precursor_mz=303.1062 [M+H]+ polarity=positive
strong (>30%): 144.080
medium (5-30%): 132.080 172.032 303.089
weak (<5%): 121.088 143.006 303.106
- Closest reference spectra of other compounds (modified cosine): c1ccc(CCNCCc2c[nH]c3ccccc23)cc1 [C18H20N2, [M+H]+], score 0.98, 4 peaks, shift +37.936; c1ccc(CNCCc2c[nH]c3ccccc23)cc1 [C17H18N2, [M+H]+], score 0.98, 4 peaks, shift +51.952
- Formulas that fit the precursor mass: C17H16ClFN2 (+1.1 ppm), C12H21F3OS2 (+1.1 ppm), C13H18O8 (-4.1 ppm); 26 CHNOPSFCl formulas within 5 ppm
- MolecularFormula: C17H16ClFN2
- What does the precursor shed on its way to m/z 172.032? C9H9N
- Give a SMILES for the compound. c12ccccc1[nH]cc2CCNCc1c(F)cccc1Cl
- Which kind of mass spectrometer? Orbitrap ID-X
- Which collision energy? NCE 20
